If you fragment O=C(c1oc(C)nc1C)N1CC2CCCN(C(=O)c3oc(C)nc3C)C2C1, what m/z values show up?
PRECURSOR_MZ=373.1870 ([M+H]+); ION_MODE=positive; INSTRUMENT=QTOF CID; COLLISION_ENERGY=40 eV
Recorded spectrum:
[68.0496,0.02] "C4H6N+", [96.0446,0.81] "C5H6NO+", [124.0396,1.00] "C6H6NO2+", [191.1184,0.02] "C11H15N2O+", [221.1292,0.04] "C12H17N2O2+", [248.1399,0.02] "C13H18N3O2+", [276.1350,0.37] "C14H18N3O3+"
Ion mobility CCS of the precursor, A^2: 187.6
